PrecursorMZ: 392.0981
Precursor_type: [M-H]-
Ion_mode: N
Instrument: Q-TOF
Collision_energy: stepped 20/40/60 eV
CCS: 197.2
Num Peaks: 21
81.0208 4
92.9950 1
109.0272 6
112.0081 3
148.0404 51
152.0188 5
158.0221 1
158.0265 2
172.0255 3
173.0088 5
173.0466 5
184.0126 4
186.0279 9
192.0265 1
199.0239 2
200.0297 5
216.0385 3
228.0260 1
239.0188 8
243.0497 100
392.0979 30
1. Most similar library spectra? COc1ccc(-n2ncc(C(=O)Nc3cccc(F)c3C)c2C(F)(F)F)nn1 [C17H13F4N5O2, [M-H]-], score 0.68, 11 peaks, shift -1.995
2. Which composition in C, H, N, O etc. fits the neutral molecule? C17H14F3N5O3
3. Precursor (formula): C17H13F3N5O3-
4. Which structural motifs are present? amide, phenol, methoxy, benzene ring, pyrazole, trifluoromethyl
5. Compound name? N-(2-hydroxy-5-methylphenyl)-1-(6-methoxypyridazin-3-yl)-5-(trifluoromethyl)-1H-pyrazole-4-carboxamide
6. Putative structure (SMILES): COc1ccc(-n2ncc(C(=O)Nc3cc(C)ccc3O)c2C(F)(F)F)nn1
